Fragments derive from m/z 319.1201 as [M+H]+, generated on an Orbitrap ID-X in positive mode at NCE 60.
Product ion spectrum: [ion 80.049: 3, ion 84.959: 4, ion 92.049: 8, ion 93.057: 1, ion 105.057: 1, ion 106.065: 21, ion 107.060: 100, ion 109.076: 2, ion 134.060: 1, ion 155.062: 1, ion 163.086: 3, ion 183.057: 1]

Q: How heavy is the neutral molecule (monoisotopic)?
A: 318.1135
Q: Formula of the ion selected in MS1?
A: C17H20ClN2O2+
Q: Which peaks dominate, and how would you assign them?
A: 107.060 C6H7N2+, 92.049 C6H6N+
Q: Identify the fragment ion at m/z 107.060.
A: C6H7N2+
Q: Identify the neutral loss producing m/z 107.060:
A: C11H13ClO2
Q: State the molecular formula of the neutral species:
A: C17H19ClN2O2
Q: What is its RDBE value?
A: 9
Q: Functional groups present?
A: amide; benzene ring; pyridine; aryl chloride
Q: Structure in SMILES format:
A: Cc1cc(OC(C)C(=O)NCc2cccnc2)cc(C)c1Cl
